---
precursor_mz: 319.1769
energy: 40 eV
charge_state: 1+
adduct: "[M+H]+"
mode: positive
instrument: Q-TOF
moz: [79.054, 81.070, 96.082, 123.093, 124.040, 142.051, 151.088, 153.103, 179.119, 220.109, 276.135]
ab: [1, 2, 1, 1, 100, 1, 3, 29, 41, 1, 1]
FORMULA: C16H22N4O3
SMILES: CCc1nnc(C2CCCN(C(=O)c3ncoc3CC)C2C)o1
